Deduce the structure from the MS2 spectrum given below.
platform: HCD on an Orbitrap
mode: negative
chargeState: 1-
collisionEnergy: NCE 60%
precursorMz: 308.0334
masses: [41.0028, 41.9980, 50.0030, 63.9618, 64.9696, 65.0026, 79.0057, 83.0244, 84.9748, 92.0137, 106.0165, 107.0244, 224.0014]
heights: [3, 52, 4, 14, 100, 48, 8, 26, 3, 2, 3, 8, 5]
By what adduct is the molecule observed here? [M-H]-
Major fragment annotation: 107.0244 C5H3N2O-, 83.0244 C3H3N2O-, 65.0026 C4HO-, 64.9696 HO2S-, 63.9618 O2S-
Assign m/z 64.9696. HO2S-
The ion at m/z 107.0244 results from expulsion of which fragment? C7H7NO4S
Formula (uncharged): C12H11N3O5S
Give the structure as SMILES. Cc1nnc(-c2ccc(S(=O)(=O)NCc3ccco3)o2)o1
Identify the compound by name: N-[(FURAN-2-YL)METHYL]-5-(5-METHYL-1,3,4-OXADIAZOL-2-YL)FURAN-2-SULFONAMIDE
